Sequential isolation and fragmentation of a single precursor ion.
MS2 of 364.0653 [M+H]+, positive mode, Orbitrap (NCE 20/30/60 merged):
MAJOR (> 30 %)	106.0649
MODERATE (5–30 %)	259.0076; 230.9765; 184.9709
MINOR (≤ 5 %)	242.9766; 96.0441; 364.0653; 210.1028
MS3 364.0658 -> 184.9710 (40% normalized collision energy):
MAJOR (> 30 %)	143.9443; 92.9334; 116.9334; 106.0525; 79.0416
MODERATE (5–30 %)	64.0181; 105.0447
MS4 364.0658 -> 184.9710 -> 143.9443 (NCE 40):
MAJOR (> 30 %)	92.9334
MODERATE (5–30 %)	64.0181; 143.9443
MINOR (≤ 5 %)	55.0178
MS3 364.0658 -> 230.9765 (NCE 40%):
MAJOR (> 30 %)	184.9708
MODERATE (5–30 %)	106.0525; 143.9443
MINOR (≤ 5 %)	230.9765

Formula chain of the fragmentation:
C16H19BrN3O2+ -(C10H13NO2)-> C6H6BrN2+ -(C2H3N)-> C4H3BrN+
C16H19BrN3O2+ -(C9H11N)-> C7H8BrN2O2+
1. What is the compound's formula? C16H18BrN3O2
2. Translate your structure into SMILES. CCOC(=O)c1nc(N(C)CCc2ccccn2)ccc1Br
